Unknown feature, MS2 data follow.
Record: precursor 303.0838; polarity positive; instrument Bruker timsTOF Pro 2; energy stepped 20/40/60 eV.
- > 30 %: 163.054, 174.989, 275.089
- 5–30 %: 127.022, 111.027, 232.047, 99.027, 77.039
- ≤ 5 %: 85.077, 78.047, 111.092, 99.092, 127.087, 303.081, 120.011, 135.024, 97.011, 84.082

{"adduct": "[M+H]+", "neutral_losses": "CO (carbon monoxide) to 275.089", "formula": "C12H18N2O3S2", "smiles": "Cc1cc(C)c(S(=O)(=O)N2CCCNC(=O)C2C)s1", "name": "4-[(3,5-dimethylthiophen-2-yl)sulfonyl]-3-methyl-1,4-diazepan-2-one"}
